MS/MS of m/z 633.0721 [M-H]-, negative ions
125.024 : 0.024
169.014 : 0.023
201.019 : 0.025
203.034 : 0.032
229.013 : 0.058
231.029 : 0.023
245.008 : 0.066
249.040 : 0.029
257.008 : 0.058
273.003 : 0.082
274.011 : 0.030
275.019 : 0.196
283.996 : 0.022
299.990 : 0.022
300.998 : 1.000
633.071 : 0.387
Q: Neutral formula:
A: C27H22O18
Q: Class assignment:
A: Tannins / Hydrolyzable tannins
Q: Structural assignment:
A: O=C(OC1OC2COC(=O)c3cc(O)c(O)c(O)c3-c3c(cc(O)c(O)c3O)C(=O)OC(C2O)C1O)c1cc(O)c(O)c(O)c1
Q: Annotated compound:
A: Corilagin
Q: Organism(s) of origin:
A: Geranium thunbergii, Punica granatum, Phyllanthus urinaria, Phyllanthus niruri and 42 more
Q: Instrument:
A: Orbitrap ID-X
Q: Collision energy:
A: NCE 20/45/60 merged
